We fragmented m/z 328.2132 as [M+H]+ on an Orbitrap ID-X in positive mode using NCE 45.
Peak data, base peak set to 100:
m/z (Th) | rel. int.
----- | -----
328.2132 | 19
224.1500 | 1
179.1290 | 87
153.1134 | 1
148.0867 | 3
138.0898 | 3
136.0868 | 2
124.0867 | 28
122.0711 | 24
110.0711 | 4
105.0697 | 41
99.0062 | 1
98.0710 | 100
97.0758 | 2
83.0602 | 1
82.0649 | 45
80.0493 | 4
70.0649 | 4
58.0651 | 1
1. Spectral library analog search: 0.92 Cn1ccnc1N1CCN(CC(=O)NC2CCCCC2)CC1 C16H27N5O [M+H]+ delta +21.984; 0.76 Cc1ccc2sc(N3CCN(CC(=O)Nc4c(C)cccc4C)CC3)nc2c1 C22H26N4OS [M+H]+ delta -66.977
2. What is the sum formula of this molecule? C18H25N5O
3. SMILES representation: Cn1ccnc1N1CCN(CC(=O)NCc2ccc(C)cc2)CC1
